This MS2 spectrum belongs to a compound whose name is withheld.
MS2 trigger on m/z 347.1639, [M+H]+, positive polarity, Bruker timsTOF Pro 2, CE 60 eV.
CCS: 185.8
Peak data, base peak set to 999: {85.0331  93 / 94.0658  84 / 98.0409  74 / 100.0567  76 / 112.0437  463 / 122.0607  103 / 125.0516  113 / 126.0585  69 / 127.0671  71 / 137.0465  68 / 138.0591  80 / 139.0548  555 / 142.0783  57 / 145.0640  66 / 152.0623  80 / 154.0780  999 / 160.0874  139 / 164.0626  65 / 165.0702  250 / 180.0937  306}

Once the [M+H]+ adduct is accounted for, M = 347.1639 - 1.0073 = 346.1566 Da.
My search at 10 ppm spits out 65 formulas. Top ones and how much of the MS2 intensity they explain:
C13H20F2N6O3 +0.4 ppm, 85%
C17H23N4O2P +2.2 ppm, 92%
C16H19FN6O2 +3.7 ppm, 98%
Fragment-based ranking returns C16H19FN6O2; error = +3.7 ppm, RDBE = 10.
Main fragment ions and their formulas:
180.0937 C9H11FN3+, loss of C7H9N3O2
160.0874 C9H10N3+, loss of C7H10FN3O2
154.0780 C7H9FN3+, loss of C9H11N3O2
152.0623 C7H7FN3+, loss of C9H13N3O2
138.0591 C7H7FN2+, loss of C9H13N4O2
127.0671 C6H8FN2+, loss of C10H12N4O2
126.0585 C6H7FN2+, loss of C10H13N4O2
125.0516 C6H6FN2+, loss of C10H14N4O2
112.0437 C5H5FN2+, loss of C11H15N4O2
Substructure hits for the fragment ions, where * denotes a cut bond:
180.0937 *C1CN(c2ncnc(CC)c2F)C1
160.0874 *c1c(CC)ncnc1N1CC(*)C1
127.0671 *c1ncnc(CC)c1F
126.0585 *c1ncnc(CC)c1F
Identified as CCc1ncnc(N2CC(N3CC(c4nc(C)no4)CC3=O)C2)c1F (molecular formula C16H19FN6O2).
